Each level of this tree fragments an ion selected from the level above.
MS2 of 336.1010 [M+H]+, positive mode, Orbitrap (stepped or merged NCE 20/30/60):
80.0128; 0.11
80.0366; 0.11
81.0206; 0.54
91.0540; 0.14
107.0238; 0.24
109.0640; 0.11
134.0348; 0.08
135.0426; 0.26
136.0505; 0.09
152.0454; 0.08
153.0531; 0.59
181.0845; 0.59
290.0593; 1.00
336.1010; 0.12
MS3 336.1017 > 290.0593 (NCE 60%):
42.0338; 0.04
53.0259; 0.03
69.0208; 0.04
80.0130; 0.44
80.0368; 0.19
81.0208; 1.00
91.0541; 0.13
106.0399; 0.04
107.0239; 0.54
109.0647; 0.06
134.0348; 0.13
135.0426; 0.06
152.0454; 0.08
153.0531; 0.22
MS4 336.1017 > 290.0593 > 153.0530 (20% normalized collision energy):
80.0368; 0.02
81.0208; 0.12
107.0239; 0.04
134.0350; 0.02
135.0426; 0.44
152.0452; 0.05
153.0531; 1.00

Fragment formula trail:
C15H18N3O4S+ -(C2H6O)-> C13H12N3O3S+ -(C7H5OS)-> C6H7N3O2+
1. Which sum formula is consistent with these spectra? C15H17N3O4S
2. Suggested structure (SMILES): CCOC(=O)c1cnn2c1N(S(=O)(=O)c1cccc(C)c1)CC2
